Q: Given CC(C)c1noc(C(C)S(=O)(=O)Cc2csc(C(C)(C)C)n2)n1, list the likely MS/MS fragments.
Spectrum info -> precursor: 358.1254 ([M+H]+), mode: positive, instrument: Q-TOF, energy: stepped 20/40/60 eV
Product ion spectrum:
Large, >30% at m/z 98.006 [C4H4NS+]; 154.069 [C8H12NS+]; 358.126 [C15H24N3O3S2+].
Medium, 5-30% at m/z 70.995; 140.053 [C7H10NS+]; 156.072; 182.100.
Small, <5% at m/z 112.022.
